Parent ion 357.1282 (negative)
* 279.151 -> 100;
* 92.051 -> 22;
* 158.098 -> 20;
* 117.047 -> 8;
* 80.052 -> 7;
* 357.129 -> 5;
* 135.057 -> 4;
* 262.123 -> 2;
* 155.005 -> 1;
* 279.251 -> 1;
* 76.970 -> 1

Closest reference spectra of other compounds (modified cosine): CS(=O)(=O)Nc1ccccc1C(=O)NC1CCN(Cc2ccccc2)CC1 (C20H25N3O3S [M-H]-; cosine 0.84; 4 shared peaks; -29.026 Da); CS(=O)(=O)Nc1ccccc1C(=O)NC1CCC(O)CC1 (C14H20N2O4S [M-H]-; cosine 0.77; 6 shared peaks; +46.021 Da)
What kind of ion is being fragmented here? [M-H]-
Monoisotopic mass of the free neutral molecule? 358.1351
Give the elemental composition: C19H22N2O3S
Assign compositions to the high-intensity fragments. 279.151 C18H19N2O-; 158.098 C11H12N-; 92.051 C6H6N-
Seeing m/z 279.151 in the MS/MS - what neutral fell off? CH2O2S
Inferred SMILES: CC1(C)CC(NC(=O)c2ccccc2NS(C)(=O)=O)c2ccccc21
Annotated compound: N-(3,3-dimethyl-2,3-dihydro-1H-inden-1-yl)-2-methanesulfonamidobenzamide
Instrument: Bruker timsTOF Pro 2
Which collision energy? 40 eV
CCS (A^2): 186.7
